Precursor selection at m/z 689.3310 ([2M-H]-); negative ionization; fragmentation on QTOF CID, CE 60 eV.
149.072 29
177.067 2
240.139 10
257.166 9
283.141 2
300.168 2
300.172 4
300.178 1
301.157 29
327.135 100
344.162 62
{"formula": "C18H23N3O4", "smiles": "NC(=O)NCc1ccc(C(=O)N2C(C(=O)O)CC3CCCCC32)cc1", "name": "1-{4-[(carbamoylamino)methyl]benzoyl}-octahydro-1H-indole-2-carboxylic acid"}
